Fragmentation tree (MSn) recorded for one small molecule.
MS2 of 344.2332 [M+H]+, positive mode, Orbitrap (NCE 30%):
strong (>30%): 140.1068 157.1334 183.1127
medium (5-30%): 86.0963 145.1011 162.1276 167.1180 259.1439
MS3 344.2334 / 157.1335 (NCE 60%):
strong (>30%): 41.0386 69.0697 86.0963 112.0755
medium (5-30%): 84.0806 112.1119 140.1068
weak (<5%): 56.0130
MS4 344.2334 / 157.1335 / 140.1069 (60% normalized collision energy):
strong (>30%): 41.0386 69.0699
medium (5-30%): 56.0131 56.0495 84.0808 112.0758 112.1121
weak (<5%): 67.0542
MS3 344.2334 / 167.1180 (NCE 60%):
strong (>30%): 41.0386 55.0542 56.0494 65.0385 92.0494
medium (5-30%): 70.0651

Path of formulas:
C20H30N3O2+, minus C12H13NO gives C8H17N2O+, minus H3N gives C8H14NO+
C20H30N3O2+, minus C11H15NO gives C9H15N2O+
FORMULA	C20H29N3O2
SMILES	c1cccc2c1CCCC2CNC(=O)NCCC(=O)N1CCCCC1
